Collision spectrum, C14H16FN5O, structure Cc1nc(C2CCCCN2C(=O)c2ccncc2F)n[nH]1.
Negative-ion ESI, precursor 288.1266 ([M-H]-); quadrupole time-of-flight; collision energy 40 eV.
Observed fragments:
67.030=0.16 C3H3N2-, 96.026=0.28 C5H3FN-, 118.040=0.29 C6H4N3-, 144.058=0.18, 186.053=0.12,
191.094=1.00 C9H11N4O-, 212.098=0.12, 213.075=0.14, 213.079=0.20, 214.070=0.21,
240.123=0.17 C13H14N5-, 266.103=0.23
CCS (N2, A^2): 166.8
